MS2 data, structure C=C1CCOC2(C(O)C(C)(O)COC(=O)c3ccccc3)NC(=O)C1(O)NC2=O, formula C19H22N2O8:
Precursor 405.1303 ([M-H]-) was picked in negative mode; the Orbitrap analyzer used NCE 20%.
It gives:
209.0562, 100 <C9H9N2O4->; 184.0610, 33 <C8H10NO4->; 121.0291, 19 <C7H5O2->; 167.0457, 10 <C7H7N2O3->; 197.0562, 9 <C8H9N2O4->; 314.1024, 8 <C17H16NO5->; 283.0925, 7 <C12H15N2O6->; 227.0670, 7 <C9H11N2O5->; 154.0507, 5 <C7H8NO3->; 99.0195, 4 <C3H3N2O2->; 124.0399, 3 <C6H6NO2->; 179.0462, 3 <C8H7N2O3->; 136.0404, 3 <C7H6NO2->
